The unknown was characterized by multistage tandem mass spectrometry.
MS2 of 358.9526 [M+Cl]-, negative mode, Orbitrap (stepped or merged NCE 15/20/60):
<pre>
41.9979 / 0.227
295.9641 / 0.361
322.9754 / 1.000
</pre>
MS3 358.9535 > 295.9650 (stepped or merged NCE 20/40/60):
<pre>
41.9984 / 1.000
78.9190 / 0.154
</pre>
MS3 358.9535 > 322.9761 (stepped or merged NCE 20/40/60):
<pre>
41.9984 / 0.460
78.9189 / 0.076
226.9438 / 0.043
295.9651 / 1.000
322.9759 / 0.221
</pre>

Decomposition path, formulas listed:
C9H8BrClF3N4O- -(CH2ClN)-> C8H6BrF3N3O-
C9H8BrClF3N4O- -(ClH)-> C9H7BrF3N4O-
- What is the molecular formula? C9H8BrF3N4O
- Proposed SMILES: Cc1c(Br)c(C(F)(F)F)nn1CC(=O)NCC#N
- Name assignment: 2-[4-bromo-5-methyl-3-(trifluoromethyl)-1H-pyrazol-1-yl]-N-(cyanomethyl)acetamide
